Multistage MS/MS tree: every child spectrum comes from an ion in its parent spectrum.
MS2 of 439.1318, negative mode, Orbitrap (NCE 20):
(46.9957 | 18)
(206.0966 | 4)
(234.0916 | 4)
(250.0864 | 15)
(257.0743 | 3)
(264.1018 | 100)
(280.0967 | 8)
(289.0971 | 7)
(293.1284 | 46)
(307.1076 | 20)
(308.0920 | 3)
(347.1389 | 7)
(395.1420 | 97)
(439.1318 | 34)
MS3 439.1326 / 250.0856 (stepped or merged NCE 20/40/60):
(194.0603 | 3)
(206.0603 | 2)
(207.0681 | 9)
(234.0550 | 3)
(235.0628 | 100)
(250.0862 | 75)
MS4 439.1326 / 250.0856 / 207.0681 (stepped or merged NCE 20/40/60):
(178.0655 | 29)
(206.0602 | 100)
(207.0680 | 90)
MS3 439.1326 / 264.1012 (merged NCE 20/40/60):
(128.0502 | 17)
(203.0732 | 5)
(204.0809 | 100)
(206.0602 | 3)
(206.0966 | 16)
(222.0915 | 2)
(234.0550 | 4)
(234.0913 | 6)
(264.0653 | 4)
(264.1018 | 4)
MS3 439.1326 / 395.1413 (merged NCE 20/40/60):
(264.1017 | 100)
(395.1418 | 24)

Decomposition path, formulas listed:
C23H23N2O5S-, minus C7H11NO3S gives C16H12NO2-, minus C2H3O gives C14H9NO-
C23H23N2O5S-, minus C6H9NO3S gives C17H14NO2-
C23H23N2O5S-, minus CO2 gives C22H23N2O3S-
Precursor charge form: [M-H]-. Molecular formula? C23H24N2O5S. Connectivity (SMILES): COc1ccc(-c2cc(C(=O)NC(CCSC)C(=O)O)c3ccccc3n2)cc1OC.
